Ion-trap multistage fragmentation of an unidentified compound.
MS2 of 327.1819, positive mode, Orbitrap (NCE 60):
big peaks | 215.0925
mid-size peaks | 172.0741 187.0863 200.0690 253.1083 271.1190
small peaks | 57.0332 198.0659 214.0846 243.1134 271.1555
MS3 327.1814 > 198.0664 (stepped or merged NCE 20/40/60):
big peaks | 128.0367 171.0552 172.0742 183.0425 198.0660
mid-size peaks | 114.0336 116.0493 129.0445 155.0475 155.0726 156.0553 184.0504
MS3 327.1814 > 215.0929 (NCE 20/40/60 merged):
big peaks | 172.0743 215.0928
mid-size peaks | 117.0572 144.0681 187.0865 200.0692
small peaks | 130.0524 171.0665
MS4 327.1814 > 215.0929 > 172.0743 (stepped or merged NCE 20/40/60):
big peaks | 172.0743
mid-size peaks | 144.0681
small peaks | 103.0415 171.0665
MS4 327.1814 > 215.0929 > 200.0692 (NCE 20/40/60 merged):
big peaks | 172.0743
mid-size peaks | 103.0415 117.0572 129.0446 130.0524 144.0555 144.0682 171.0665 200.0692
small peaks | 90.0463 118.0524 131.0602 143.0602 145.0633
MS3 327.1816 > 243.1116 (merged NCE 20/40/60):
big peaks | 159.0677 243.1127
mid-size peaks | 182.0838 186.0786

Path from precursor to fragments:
C18H23N4O2+ -(C7H15NO)-> C11H8N3O+
C18H23N4O2+ -(C7H12O)-> C11H11N4O+ -(C2H3O)-> C9H8N4+
C18H23N4O2+ -(C7H12O)-> C11H11N4O+ -(CH3)-> C10H8N4O+
Adduct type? [M+H]+. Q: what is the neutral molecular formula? C18H22N4O2. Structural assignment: n1c(NC(=O)CC)c2cc3cc(OC)ccc3nc2n1CC(C)C.
